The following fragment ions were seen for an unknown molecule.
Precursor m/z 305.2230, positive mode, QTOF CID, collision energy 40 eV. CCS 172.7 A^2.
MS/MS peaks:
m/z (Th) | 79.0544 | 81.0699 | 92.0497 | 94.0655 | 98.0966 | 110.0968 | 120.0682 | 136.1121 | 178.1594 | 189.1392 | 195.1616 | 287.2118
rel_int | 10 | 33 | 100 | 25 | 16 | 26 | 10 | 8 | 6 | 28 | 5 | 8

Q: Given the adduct [M+H]+, what is the neutral mass? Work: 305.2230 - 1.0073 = 304.2157 Da.
Within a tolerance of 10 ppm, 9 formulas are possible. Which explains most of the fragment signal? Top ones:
C11H28N8S -0.1 ppm, 43%
C15H29FN2O3 -1.6 ppm, 29%
C18H28N2O2 +2.1 ppm, 100%
C11H25FN8O +7.2 ppm, 61%
C13H26F2N6 -9.8 ppm, 49%
Formula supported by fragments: C18H28N2O2, +2.1 ppm, RDBE 6.
Consistent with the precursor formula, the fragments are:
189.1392 C12H17N2+, loss of C6H12O2
136.1121 C9H14N+, loss of C9H15NO2
120.0682 C7H8N2+, loss of C11H21O2
110.0968 C7H12N+, loss of C11H17NO2
98.0966 C6H12N+, loss of C12H17NO2
94.0655 C6H8N+, loss of C12H21NO2
92.0497 C6H6N+, loss of C12H23NO2
81.0699 C6H9+, loss of C12H20N2O2
79.0544 C6H7+, loss of C12H22N2O2
Structural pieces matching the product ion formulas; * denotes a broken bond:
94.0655 *Cc1cccnc1
92.0497 *Cc1cccnc1
It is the C18H28N2O2 compound drawn as N(Cc1cccnc1)(CC1(O)CCCC1)CC1(O)CCCC1.
